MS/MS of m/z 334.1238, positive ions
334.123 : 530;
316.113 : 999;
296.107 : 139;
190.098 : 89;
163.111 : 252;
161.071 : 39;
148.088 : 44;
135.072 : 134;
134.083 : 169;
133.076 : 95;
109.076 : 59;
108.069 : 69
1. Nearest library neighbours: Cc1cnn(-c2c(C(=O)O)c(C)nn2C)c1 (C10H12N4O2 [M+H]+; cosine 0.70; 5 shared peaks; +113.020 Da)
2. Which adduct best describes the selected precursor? [M+H]+
3. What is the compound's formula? C13H20FN3O4S
4. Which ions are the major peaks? 316.113 C13H19FN3O3S+, 296.107 C13H18N3O3S+, 190.098 C10H12N3O+, 161.071 C9H9N2O+, 135.072 C5H13NOS+, 133.076 C8H9N2+, 109.076 C6H9N2+, 108.069 C6H8N2+
5. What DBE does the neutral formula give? 5
6. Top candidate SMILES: C1C(c2nc(C)c(C(=O)O)[nH]2)CCCN1S(=O)(=O)CCCF
7. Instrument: Bruker timsTOF Pro 2
8. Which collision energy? 20/40/60 eV combined
9. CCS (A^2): 174.1
